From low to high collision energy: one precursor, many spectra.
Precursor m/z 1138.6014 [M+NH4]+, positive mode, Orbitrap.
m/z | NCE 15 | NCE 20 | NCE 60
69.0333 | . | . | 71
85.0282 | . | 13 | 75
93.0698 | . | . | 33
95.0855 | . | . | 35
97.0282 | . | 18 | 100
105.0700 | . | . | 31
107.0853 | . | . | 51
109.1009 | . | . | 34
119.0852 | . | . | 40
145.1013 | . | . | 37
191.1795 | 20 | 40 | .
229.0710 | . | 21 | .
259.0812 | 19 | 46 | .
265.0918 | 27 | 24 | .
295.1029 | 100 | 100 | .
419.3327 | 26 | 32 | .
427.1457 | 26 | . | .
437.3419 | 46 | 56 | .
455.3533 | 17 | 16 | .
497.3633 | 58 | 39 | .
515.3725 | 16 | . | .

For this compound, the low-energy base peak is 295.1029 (C11H19O9+) and the high-energy base peak is 97.0282 (C5H5O2+).
1. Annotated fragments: 515.3725 C32H51O5+; 497.3633 C32H49O4+; 455.3533 C30H47O3+; 295.1029 C11H19O9+; 265.0918 C10H17O8+; 259.0812 C11H15O7+; 229.0710 C10H13O6+; 109.1009 C8H13+
2. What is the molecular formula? C54H88O24
3. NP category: Terpenoids / Triterpenoids / Oleanane triterpenoids
4. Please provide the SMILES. CC(=O)OC1CC(C)(C)CC2C13C(O)CC1(C)C4(C)CCC5C(C)(C)C(OC6OCC(OC7OC(CO)C(O)C(O)C7OC7OCC(O)C(O)C7O)C(O)C6OC6OC(CO)C(O)C(O)C6O)CCC5(C)C4CCC21OC3O
